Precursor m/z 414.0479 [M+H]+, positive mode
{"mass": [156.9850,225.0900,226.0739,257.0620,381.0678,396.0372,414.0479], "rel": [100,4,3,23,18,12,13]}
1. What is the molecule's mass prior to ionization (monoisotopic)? 413.0401
2. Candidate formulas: C20H13ClFN3O2S (+1.3 ppm), C11H19Cl2F2N3O5S (+3.8 ppm), C14H13F5N3O2PS (+4.8 ppm); 128 CHNOPSFCl formulas within 5 ppm
3. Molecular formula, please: C20H13ClFN3O2S
4. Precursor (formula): C20H14ClFN3O2S+
5. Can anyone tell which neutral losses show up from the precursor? H2O (water) to 396.0372
6. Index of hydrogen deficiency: 15
7. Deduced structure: CN1C(=O)c2cccnc2Sc2cc(NC(=O)c3c(F)cccc3Cl)ccc21
8. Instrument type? Orbitrap ID-X
9. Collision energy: 30% (normalized)
